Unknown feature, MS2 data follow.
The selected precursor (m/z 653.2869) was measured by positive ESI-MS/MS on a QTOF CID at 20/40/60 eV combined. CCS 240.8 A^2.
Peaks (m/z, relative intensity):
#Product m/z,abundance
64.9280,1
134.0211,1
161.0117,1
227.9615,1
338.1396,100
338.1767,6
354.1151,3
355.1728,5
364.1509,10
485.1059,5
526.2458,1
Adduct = [2M+Na]+
Formula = C16H18FN5O
Smiles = CN(CC1CC(F)CN1c1ccncn1)C(=O)c1ccncc1
